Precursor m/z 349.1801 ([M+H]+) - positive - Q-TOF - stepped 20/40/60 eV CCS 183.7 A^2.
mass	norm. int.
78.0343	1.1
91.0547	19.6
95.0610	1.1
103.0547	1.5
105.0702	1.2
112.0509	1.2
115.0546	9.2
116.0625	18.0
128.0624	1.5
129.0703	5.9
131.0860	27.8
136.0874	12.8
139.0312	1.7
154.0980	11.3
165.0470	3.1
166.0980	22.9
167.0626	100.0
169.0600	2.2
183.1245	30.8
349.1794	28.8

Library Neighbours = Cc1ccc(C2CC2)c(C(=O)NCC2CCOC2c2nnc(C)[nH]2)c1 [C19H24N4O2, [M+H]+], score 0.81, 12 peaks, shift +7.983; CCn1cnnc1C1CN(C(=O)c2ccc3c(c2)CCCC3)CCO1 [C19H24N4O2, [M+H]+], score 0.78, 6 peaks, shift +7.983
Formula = C18H25ClN4O
Fragments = 183.1245 C8H15N4O+; 167.0626 C10H12Cl+; 166.0980 C8H12N3O+; 154.0980 C7H12N3O+; 136.0874 C7H10N3+; 131.0860 C10H11+; 116.0625 C9H8+; 91.0547 C7H7+
Rdbe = 8
Smiles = c1(Cl)cc(C)c(C)cc1C(C)NCC1CCOC1c1nnc(C)[nH]1
Name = [1-(2-chloro-4,5-dimethylphenyl)ethyl]({[(2S,3S)-2-(5-methyl-4H-1,2,4-triazol-3-yl)oxolan-3-yl]methyl})amine
